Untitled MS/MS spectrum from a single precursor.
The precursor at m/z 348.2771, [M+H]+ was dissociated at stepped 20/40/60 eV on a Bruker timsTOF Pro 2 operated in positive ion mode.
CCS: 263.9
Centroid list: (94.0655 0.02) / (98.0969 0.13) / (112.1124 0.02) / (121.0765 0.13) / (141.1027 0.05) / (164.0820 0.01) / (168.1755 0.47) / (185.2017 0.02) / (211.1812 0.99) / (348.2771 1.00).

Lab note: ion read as [M+H]+, so M = 348.2771 - 1.0073 = 347.2698 Da.
Entry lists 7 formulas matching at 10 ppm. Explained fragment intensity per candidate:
C16H34FN5O2 +0.5 ppm, 91%
C17H38N3O2P -1.0 ppm, 91%
C18H38ClN3O -1.5 ppm, 35%
C19H33N5O +3.8 ppm, 100%
C16H37N5OS -5.9 ppm, 91%
Consensus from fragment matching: C19H33N5O (+3.8 ppm error, RDBE 6).
Peak-by-peak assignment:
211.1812 C12H23N2O+, loss of C7H11N3
168.1755 C11H22N+, loss of C8H12N4O
141.1027 C7H13N2O+, loss of C12H21N3
121.0765 C7H9N2+, loss of C12H25N3O
98.0969 C6H12N+, loss of C13H22N4O
Substructure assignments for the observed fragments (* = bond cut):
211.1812 *C(=O)NCC1CCN(CCC(C)C)CC1
168.1755 *CC1CCN(CCC(C)C)CC1
141.1027 *C(=O)NCC1CCN(*)CC1
121.0765 *C1CCc2cn[nH]c2C1
Match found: C19H33N5O / CC(C)CCN1CCC(CNC(=O)NC2CCc3cn[nH]c3C2)CC1
